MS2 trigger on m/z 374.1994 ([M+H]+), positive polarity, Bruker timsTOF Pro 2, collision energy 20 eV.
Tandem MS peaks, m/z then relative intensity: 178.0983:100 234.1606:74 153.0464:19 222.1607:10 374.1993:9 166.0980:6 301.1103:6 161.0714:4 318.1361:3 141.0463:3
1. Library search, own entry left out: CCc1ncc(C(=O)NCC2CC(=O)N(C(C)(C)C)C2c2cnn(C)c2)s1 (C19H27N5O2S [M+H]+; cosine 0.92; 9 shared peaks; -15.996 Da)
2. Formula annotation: C19H24FN5O2
3. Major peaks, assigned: 318.1361 C15H17FN5O2+; 301.1103 C15H14FN4O2+; 234.1606 C13H20N3O+; 222.1607 C12H20N3O+; 166.0980 C8H12N3O+; 161.0714 C9H9N2O+; 153.0464 C7H6FN2O+
4. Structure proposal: Cn1cc(C2C(CNC(=O)c3ncccc3F)CC(=O)N2C(C)(C)C)cn1
